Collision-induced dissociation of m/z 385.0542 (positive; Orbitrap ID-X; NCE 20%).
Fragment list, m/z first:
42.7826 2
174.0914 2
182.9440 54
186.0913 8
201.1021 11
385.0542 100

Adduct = [M+H]+
Fragments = 201.1021 C12H13N2O+, 186.0913 C12H12NO+, 182.9440 C7H4BrO+
Formula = C19H17BrN2O2
Groups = amide, lactam, benzene ring, pyrrolidine, aryl bromide
Smiles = CN1C(=O)C2(CCN(C(=O)c3cccc(Br)c3)C2)c2ccccc21
